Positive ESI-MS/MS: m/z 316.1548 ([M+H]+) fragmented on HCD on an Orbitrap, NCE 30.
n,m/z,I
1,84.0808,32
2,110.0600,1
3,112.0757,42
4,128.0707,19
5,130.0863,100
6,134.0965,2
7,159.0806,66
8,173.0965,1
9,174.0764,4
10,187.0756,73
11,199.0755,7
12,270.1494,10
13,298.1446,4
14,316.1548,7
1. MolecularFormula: C18H21NO4
2. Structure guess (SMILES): Cc1ccc2c(CC(=O)N3CCCC(C(=O)O)C3)coc2c1C
